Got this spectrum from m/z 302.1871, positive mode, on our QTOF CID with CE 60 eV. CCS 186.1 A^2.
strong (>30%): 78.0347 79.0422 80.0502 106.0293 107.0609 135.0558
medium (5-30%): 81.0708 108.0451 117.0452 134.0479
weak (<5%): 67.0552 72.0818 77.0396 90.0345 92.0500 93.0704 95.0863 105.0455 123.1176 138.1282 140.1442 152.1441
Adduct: [M+H]+
Precursor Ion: C17H24N3O2+
Formula: C17H23N3O2
Rdbe: 8
Smiles: CC1(C)CN(C(=O)CNC(=O)c2cccnc2)C2CCCC21
Name: rac-N-{2-[(3aR,6aR)-3,3-dimethyl-octahydrocyclopenta[b]pyrrol-1-yl]-2-oxoethyl}pyridine-3-carboxamide
